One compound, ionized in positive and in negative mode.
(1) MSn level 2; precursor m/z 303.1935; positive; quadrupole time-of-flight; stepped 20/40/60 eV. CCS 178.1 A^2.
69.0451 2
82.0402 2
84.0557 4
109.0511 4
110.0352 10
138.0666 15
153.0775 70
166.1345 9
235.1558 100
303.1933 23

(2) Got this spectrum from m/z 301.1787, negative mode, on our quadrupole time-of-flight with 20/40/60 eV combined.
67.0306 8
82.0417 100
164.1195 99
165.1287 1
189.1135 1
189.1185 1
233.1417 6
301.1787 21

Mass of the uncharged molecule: 302.1862 from 303.1935 as [M+H]+, 302.1860 from 301.1787 as [M-H]-.
Give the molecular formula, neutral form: C15H22N6O. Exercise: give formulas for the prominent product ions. from the [M+H]+ precursor, 235.1558 C12H19N4O+, 166.1345 C9H16N3+, 153.0775 C6H9N4O+, 138.0666 C6H8N3O+, 110.0352 C4H4N3O+. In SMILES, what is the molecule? O=C(NCCn1ccnc1)Nc1ccnn1C1CCCCC1.
